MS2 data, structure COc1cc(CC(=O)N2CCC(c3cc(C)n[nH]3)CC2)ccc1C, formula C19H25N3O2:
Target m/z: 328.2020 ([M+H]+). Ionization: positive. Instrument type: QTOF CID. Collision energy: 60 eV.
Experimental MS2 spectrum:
| mass/charge | Abundance | annotation |
| ---: | ---: | ---: |
| 77.039 | 33 | C6H5+ |
| 91.055 | 36 | C7H7+ |
| 95.061 | 47 | C5H7N2+ |
| 105.070 | 38 | C8H9+ |
| 109.077 | 84 | C6H9N2+ |
| 120.057 | 39 |  |
| 135.081 | 100 | C9H11O+ |
| 164.119 | 45 | C9H14N3+ |
CCS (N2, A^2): 179.4
